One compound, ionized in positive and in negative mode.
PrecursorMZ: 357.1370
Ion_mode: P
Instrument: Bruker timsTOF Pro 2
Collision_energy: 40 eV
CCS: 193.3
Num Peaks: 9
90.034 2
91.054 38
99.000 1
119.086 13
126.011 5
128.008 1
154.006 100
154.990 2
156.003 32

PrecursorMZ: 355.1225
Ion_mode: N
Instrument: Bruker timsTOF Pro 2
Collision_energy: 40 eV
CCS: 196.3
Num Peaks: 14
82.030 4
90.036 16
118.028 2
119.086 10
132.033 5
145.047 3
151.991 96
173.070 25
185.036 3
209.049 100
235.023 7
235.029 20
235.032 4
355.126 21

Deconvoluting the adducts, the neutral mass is 356.1297 from 357.1370 as [M+H]+; 356.1298 from 355.1225 as [M-H]-.
- Based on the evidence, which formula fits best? C20H21ClN2O2
- What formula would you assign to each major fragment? from the [M+H]+ precursor, 154.006 C7H5ClNO+, 126.011 C6H5ClN+, 119.086 C9H11+, 91.054 C7H7+
- Any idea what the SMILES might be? CCC(C(=O)Nc1ccc(C(=O)NC2CC2)c(Cl)c1)c1ccccc1
